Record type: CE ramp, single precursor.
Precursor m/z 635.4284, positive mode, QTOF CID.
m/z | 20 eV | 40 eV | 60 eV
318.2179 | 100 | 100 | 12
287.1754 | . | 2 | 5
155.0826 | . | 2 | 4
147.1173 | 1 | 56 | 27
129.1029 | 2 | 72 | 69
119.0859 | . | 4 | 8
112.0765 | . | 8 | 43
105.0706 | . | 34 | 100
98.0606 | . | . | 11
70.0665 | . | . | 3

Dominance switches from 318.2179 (C18H28N3O2+) to 105.0706 (C8H9+) across the collision energy range.
{"adduct": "[2M+H]+", "formula": "C18H27N3O2", "smiles": "O=C(NCc1ccccc1CC(C)C)NC1CCC(=O)N(C)C1", "name": "1-(1-methyl-6-oxopiperidin-3-yl)-3-{[2-(2-methylpropyl)phenyl]methyl}urea"}
